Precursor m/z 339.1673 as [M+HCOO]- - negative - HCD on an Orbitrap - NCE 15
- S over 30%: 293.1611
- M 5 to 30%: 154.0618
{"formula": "C14H22N4O3", "fragments": "293.1611 C14H21N4O3-; 154.0618 C6H8N3O2-", "neutral_losses": "CH2O2 (formic acid from the adduct) to 293.1611", "groups": "ester, methoxy, urea, pyrazole", "smiles": "O=C(OC)c1cc(NC(=O)NCC2(C(C)C)CC2)n(C)n1", "name": "methyl 1-methyl-5-[({[1-(propan-2-yl)cyclopropyl]methyl}carbamoyl)amino]-1H-pyrazole-3-carboxylate"}
